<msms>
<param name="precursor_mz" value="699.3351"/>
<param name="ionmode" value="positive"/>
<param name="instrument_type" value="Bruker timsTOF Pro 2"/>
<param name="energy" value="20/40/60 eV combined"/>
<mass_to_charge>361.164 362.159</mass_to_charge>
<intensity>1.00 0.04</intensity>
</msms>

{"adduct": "[2M+Na]+", "formula": "C19H22N4O2", "precursor_ion": "C38H44N8NaO4+"}
